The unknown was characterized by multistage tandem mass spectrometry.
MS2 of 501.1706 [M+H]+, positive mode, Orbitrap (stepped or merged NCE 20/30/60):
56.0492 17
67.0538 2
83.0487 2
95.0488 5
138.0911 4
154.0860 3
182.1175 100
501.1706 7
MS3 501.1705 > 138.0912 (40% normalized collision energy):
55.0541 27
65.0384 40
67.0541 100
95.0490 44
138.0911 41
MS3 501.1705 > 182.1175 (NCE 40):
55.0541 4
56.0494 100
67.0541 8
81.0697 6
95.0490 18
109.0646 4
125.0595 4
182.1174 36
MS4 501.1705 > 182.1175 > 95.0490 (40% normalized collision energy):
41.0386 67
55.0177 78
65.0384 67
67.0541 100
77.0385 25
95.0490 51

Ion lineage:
C25H27ClFN4O4+ -(C17H15ClFN3O3)-> C8H12NO+
C25H27ClFN4O4+ -(C15H11ClFN3O2)-> C10H16NO2+ -(C4H9NO)-> C6H7O+
formula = C25H26ClFN4O4
class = Diazanaphthalenes / Benzodiazines
smiles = COc1cc2ncnc(Nc3ccc(F)c(Cl)c3)c2cc1OCCN1CC2(CC2)C2(C1)OCCO2
name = Simotinib
